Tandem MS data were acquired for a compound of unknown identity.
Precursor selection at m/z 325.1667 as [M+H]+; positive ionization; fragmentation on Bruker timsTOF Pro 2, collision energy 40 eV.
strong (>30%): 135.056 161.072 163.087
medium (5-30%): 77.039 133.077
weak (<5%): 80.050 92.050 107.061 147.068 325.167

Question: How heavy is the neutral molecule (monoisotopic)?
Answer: 324.1586
Question: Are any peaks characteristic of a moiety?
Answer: 77.039 = phenyl
Question: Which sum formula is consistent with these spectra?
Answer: C18H20N4O2
Question: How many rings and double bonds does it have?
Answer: 11
Question: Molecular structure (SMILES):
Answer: CCn1nc(C2CC2)cc1C(=O)N1CC(=O)N(C)c2ccccc21
